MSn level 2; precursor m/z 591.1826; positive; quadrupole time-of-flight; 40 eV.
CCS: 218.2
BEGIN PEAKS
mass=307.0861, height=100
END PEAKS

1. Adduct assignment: [2M+Na]+
2. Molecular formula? C16H13FN2O2
